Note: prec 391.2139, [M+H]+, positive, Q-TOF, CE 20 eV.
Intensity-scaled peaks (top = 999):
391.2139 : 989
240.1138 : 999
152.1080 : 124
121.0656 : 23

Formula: C23H26N4O2
Precursor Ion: C23H27N4O2+
Groups: methoxy; urea; benzene ring; pyrazole
Smiles: COc1cccc(CN(C)C(=O)Nc2c(C)c(C3CC3)nn2-c2ccccc2)c1
